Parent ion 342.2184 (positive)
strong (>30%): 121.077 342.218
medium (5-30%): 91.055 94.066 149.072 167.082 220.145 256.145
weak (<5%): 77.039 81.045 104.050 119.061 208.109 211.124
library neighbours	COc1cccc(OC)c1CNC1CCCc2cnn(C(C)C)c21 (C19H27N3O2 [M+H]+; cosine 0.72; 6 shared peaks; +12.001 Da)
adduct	[M+H]+
formula	C20H27N3O2
smiles	CC(C)C(CO)N(Cc1ccccc1)C(=O)C1CCn2cncc2C1
instrument	Bruker timsTOF Pro 2
collision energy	stepped 20/40/60 eV
ccs	184.4
